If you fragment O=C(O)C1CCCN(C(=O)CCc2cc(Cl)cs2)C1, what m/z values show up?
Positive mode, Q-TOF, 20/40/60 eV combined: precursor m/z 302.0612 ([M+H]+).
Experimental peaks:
84.0815 ... 63 "C5H10N+"
110.0194 ... 2 "C6H6S+"
112.0766 ... 79 "C6H10NO+"
130.0869 ... 53 "C6H12NO2+"
130.9724 ... 100 "C5H4ClS+"
144.9881 ... 4 "C6H6ClS+"
256.0565 ... 45 "C12H15ClNOS+"
284.0513 ... 65 "C13H15ClNO2S+"
302.0629 ... 65 "C13H17ClNO3S+"
